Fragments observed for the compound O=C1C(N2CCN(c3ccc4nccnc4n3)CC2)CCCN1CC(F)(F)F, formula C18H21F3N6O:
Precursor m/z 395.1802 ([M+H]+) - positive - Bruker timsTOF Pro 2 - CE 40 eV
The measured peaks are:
> 30 %: 173.083 / 199.098 [C11H11N4+]
5–30 %: 152.069 [C6H9F3N+]
≤ 5 %: 146.072 / 147.068 / 223.106 [C9H14F3N2O+] / 395.181 [C18H22F3N6O+]
